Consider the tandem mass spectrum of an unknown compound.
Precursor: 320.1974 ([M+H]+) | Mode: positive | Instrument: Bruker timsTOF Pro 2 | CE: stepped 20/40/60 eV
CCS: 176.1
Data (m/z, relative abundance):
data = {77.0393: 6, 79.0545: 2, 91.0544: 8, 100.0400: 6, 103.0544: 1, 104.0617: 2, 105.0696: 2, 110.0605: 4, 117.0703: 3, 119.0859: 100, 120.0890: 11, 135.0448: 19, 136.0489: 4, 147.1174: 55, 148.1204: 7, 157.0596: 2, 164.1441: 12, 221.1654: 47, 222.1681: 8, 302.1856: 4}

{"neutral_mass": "319.1896", "precursor_ion": "C17H26N3O3+", "fragments": "221.1654 C13H21N2O+, 164.1441 C11H18N+, 147.1174 C11H15+, 119.0859 C9H11+, 91.0544 C7H7+", "diagnostic_ions": "91.0544 = benzyl/tropylium; 77.0393 = phenyl", "formula": "C17H25N3O3", "rdbe": "7", "groups": "amide, benzene ring", "smiles": "CC(=O)NCC(=O)NCC(=O)NC(C)Cc1ccc(C)cc1C"}
